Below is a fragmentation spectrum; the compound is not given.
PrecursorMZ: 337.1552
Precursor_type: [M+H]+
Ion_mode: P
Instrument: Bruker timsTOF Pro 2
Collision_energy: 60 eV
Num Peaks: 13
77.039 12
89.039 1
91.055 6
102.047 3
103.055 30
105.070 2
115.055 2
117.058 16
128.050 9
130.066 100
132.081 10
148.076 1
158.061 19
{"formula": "C20H20N2O3", "smiles": "c12cccc(C(=O)Nc3ccc(CC(C)C(=O)O)cc3)c1ccn2C"}
